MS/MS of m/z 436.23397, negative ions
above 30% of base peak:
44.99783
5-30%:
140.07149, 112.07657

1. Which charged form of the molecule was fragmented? [M+HCOO]-
2. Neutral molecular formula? C22H33NO5
3. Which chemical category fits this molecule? Naphthofurans
4. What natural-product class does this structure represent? Terpenoids; Sesquiterpenoids
5. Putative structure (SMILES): CC(=O)NC(C(=O)OC1CCC(C)(C)C2CC=C3C(=O)OCC3C12C)C(C)C
6. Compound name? Berkedrimane A
7. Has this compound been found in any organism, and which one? Penicillium solitum
8. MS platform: Orbitrap ID-X
9. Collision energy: NCE 60%
